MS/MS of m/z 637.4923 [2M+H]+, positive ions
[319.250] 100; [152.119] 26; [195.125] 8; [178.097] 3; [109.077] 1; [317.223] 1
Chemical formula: C18H30N4O
Interpreted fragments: 319.250 C18H31N4O+; 195.125 C9H15N4O+; 152.119 C8H14N3+
Structure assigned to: N-(1-cyclopentylbutyl)-1-methyl-1H,4H,5H,6H,7H,8H-pyrazolo[4,3-c]azepine-5-carboxamide
Can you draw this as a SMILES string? CCCC(NC(=O)N1CCCc2c(cnn2C)C1)C1CCCC1
Instrument: Bruker timsTOF Pro 2
Energy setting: 40 eV
Collision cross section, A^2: 256.0
